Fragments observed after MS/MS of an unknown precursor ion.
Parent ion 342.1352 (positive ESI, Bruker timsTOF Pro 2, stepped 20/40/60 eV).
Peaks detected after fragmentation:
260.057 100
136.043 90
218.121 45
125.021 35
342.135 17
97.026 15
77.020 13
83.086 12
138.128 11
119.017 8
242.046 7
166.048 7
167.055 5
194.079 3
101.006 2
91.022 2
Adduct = [M+H]+
Neutral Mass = 341.1272
Precursor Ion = C14H23F3NO3S+
Fragments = 260.057 C8H13F3NO3S+, 218.121 C10H20NO2S+, 136.043 C4H10NO2S+, 125.021 C4H4F3O+, 97.026 C3H4F3+
Formula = C14H22F3NO3S
Rdbe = 3
Groups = amide; trifluoromethyl
Smiles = O=C(CCC(F)(F)F)N(C1CCCCC1)C1CCS(=O)(=O)C1
